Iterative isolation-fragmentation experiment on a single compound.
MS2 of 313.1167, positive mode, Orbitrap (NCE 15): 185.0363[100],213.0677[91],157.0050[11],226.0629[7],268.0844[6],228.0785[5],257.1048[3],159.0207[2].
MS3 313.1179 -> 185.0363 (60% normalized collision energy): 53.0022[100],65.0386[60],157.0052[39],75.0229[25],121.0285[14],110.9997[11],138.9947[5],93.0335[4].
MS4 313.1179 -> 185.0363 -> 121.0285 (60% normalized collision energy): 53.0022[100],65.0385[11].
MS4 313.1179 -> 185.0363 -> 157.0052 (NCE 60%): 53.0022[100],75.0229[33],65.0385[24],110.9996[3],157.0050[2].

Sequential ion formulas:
C12H18ClN6O2+ -(C3H8N6)-> C9H10ClO2+ -(C2H4)-> C7H6ClO2+
1. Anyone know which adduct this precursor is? [M+H]+
2. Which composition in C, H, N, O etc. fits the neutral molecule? C12H17ClN6O2
3. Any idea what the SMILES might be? c1c(CNn2nnnc2N)cc(Cl)c(OCC)c1OCC
4. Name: N~1~-(3-chloro-4,5-diethoxybenzyl)-1H-tetrazole-1,5-diamine
